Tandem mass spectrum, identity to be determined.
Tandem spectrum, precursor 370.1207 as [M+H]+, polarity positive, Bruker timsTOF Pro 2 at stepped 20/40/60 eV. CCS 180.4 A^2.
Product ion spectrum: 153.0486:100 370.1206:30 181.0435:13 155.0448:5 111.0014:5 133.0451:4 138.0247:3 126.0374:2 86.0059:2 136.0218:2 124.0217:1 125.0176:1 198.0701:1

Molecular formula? C17H18F3N3OS. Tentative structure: CC(NC(=O)C1CCCN1c1nccs1)c1ccccc1C(F)(F)F.
